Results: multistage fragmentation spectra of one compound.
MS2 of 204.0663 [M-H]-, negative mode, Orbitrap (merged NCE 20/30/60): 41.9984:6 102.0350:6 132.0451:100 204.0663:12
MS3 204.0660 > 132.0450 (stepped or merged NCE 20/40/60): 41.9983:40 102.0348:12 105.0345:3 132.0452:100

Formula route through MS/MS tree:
C11H10NO3- -(C3H4O2)-> C8H6NO-
FORMULA: C11H11NO3
CLASS: Organoheterocyclic compounds > Isoindoles and derivatives
SMILES: O=C(O)CCN1Cc2ccccc2C1=O
